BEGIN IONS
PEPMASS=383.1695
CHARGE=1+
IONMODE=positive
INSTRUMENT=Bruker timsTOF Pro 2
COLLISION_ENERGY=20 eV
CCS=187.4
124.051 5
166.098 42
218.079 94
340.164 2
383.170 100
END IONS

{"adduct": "[M+H]+", "formula": "C18H21F3N4O2", "smiles": "C(F)(F)(F)Oc1cccc(C2(NC(=O)Nc3cc(C)n(C(C)C)n3)CC2)c1"}
